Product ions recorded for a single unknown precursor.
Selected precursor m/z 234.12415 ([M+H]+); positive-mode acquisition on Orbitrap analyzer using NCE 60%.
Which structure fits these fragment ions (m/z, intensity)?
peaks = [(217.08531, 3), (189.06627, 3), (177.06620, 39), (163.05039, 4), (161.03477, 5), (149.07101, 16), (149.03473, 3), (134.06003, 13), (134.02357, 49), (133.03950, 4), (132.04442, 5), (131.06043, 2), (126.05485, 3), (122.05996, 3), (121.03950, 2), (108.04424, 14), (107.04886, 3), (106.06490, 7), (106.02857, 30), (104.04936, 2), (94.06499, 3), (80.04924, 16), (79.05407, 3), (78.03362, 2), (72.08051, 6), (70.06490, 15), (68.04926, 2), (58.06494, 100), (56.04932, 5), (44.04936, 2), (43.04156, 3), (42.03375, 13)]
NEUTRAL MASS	233.1164
PRECURSOR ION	C12H16N3O2+
FRAGMENTS	177.06620 C9H9N2O2+, 149.07101 C8H9N2O+, 134.02357 C7H4NO2+, 108.04424 C6H6NO+, 106.02857 C6H4NO+, 80.04924 C5H6N+, 70.06490 C4H8N+, 58.06494 C3H8N+
FORMULA	C12H15N3O2
RDBE	7
CLASS	Piperazines
GROUPS	tertiary amine; aniline nitrogen; benzene ring; piperazine
SMILES	C1CN(C)CCN1c1cccc2[nH]c(=O)oc12
NAME	Pardoprunox
